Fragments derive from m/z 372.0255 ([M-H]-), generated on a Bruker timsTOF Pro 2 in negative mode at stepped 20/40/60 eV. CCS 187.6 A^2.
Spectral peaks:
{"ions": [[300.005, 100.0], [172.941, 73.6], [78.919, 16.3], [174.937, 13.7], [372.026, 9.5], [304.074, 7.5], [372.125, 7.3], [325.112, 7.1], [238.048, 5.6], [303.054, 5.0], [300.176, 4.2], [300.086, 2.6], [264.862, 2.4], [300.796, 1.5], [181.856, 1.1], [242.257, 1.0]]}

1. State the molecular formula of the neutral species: C15H17BrFNO4
2. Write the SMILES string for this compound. O=C(O)CCN(CC1CCCO1)C(=O)c1ccc(Br)c(F)c1
